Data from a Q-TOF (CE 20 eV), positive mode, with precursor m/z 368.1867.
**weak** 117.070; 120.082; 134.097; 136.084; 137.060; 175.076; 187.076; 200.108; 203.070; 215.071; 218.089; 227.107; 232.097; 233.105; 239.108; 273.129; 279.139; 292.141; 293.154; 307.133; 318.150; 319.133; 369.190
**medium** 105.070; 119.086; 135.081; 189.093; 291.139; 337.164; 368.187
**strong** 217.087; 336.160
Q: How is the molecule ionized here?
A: [M+H]+
Q: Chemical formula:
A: C22H25NO4
Q: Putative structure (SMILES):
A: COCc1ccc(CNC(=O)C2CC23CCOc2ccc(OC)cc23)cc1
